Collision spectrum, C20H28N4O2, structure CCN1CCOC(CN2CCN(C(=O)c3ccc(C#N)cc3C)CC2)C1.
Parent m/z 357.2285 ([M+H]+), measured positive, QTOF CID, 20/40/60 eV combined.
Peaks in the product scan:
#mass|Abund|ion
84.082|4|C5H10N+
86.097|8|C5H12N+
89.039|5|C7H5+
102.092|8|C5H12NO+
116.050|23|C8H6N+
128.107|23|C7H14NO+
144.045|44|C9H6NO+
187.087|4|C11H11N2O+
213.103|4|C13H13N2O+
242.129|15|C14H16N3O+
357.229|100|C20H29N4O2+
Ion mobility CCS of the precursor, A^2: 194.6
